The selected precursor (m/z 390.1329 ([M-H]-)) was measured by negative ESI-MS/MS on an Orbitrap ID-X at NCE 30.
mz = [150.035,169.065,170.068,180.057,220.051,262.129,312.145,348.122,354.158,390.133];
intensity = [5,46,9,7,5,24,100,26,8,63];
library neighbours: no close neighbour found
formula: C18H22ClN5O3
precursor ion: C18H21ClN5O3-
fragments: 354.158 C18H20N5O3-, 348.122 C16H19ClN5O2-, 312.145 C16H18N5O2-, 180.057 C11H6N3-
smiles: C(CO)N1CCN(C(=O)c2cnn(-c3ccccc3Cl)c2NC(C)=O)CC1
name: N-[2-(2-chlorophenyl)-4-[4-(2-hydroxyethyl)piperazine-1-carbonyl]pyrazol-3-yl]acetamide
